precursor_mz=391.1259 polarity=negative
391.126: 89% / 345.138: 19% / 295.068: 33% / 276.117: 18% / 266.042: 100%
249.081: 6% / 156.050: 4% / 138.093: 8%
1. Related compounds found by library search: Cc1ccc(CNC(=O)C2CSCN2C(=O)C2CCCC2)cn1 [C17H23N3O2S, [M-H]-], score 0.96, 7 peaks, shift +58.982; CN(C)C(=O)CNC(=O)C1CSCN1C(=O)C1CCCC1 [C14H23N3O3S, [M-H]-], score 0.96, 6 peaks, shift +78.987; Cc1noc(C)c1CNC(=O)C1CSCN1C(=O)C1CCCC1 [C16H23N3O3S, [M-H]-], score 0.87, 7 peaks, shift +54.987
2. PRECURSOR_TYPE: [M-H]-
3. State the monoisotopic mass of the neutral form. 392.1325
4. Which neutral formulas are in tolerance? C20H25ClN2O2S (+1.7 ppm), C18H16N8O3 (-3.5 ppm), C21H26ClO3P (+6.0 ppm), C13H25ClF3N4O2P (-6.1 ppm), C17H20F4N2O4 (-7.0 ppm); 149 CHNOPSFCl formulas within 10 ppm
5. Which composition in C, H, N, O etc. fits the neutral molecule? C20H25ClN2O2S
6. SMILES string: C1SCC(C(=O)NCC2(c3ccc(Cl)cc3)CC2)N1C(=O)C1CCCC1
7. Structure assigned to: N-{[1-(4-chlorophenyl)cyclopropyl]methyl}-3-cyclopentanecarbonyl-1,3-thiazolidine-4-carboxamide
8. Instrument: Bruker timsTOF Pro 2
9. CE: 20 eV
10. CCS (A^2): 194.3
